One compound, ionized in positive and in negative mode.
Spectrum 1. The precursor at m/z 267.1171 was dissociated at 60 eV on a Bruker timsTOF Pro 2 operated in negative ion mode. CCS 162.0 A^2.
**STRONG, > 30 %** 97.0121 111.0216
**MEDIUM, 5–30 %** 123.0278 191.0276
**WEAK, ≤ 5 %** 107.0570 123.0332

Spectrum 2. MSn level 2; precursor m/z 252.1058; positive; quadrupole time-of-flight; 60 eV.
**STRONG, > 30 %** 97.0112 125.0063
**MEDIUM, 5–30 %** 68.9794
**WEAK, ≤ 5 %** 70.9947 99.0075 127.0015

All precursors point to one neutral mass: 268.1244 from 267.1171 as [M-H]-; 268.1251 from 252.1058 as [M+H-NH3]+.
1. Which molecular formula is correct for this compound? C13H20N2O2S
2. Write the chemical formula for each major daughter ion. from the [M-H]- precursor, 191.0276 C9H7N2OS-, 97.0121 C5H5S-
3. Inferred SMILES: CCC(NC(=O)c1cscc1C)(C(N)=O)C(C)C
